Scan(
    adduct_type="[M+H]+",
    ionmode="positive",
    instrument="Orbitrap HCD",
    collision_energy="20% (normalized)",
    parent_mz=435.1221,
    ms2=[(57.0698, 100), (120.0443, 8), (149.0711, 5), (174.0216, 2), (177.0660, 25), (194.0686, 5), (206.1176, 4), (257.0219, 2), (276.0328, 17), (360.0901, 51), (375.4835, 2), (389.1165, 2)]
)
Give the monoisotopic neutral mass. 434.1148. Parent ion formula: C20H23N2O7S+. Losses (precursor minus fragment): C2H5NO2 (glycine) to 360.0901. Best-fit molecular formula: C20H22N2O7S. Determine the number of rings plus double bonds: 11. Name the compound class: Benzene and substituted derivatives / Benzoic acids and derivatives. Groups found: carboxylic acid, ester, amide, aniline nitrogen, sulfonamide, benzene ring. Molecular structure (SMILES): CC(C)(C)C(=O)Oc1ccc(S(=O)(=O)Nc2ccccc2C(=O)NCC(=O)O)cc1. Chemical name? Sivelestat.
